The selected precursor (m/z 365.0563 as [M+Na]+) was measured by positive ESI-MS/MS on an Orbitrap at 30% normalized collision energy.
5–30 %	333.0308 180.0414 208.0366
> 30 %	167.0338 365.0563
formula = C17H14N2O4S
groups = ester; amide; methoxy; benzene ring; pyridine; thiophene
smiles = COC(=O)c1sccc1NC(=O)COc1cccc2cccnc12
name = methyl 3-{[(8-quinolinyloxy)acetyl]amino}-2-thiophenecarboxylate
